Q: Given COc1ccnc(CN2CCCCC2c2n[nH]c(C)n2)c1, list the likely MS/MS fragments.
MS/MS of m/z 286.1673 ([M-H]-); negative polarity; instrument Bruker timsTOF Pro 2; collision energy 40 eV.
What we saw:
minor (below 5%): 95.0486 / 106.0312 / 120.0460 / 133.0417 / 135.0564
intermediate (5-30%): 93.0220 / 94.0296 / 119.0253 / 123.0572 / 286.1677
dominant (above 30% of base peak): 107.0378 / 108.0567
